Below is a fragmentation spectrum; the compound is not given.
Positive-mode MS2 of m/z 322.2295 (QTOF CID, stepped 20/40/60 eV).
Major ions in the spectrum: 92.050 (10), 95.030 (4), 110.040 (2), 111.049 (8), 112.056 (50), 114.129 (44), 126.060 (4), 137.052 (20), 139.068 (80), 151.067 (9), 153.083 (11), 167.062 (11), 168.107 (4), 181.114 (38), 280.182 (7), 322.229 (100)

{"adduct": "[M+H]+", "formula": "C18H28FN3O", "name": "1-(azocan-1-yl)-2-({5-fluoro-2-[(propan-2-yl)amino]phenyl}amino)ethan-1-one", "smiles": "C1CCCCCCN1C(=O)CNc1cc(F)ccc1NC(C)C"}
